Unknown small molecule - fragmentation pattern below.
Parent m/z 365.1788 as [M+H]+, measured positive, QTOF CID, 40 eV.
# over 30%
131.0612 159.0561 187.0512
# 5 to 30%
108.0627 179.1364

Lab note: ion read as [M+H]+, so M = 365.1788 - 1.0073 = 364.1715 Da.
Elemental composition C18H22F2N4O2 (+1.2 ppm, RDBE 9), picked from 65 formulas within 10 ppm.
The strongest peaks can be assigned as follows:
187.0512 C10H7N2O2+, loss of C8H16F2N2
179.1364 C8H17F2N2+, loss of C10H6N2O2
131.0612 C5H8FN2O+, loss of C13H15FN2O
108.0627 C4H8F2N+, loss of C14H15N3O2
Here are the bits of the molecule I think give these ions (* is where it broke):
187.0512 *C(=O)Cn1c(=O)cnc2ccccc21
179.1364 *N1CCN(CC(F)F)C(CC)C1
108.0627 *CCN(*)CC(F)F
Identity: 1-{2-[4-(2,2-difluoroethyl)-3-ethylpiperazin-1-yl]-2-oxoethyl}-1,2-dihydroquinoxalin-2-one, C18H22F2N4O2, structure CCC1CN(C(=O)Cn2c(=O)cnc3ccccc32)CCN1CC(F)F.
